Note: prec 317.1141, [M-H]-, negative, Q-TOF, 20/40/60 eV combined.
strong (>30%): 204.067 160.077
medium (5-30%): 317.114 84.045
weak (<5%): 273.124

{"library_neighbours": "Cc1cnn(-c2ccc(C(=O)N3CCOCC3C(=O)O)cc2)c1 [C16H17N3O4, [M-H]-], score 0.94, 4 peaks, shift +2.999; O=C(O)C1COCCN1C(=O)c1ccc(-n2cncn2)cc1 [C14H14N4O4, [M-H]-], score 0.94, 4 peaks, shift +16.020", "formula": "C16H18N2O5", "groups": "carboxylic acid, amide, lactam, benzene ring, morpholine", "smiles": "O=C(O)C1COCCN1C(=O)c1cccc(N2CCCC2=O)c1"}
